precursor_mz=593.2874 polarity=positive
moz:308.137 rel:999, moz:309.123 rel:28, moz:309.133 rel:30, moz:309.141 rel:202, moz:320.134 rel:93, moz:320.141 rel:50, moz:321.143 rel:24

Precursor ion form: [2M+Na]+. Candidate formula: C16H19N3O2. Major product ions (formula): 308.137 C16H19N3NaO2+. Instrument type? Bruker timsTOF Pro 2. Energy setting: 20 eV. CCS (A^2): 239.9.
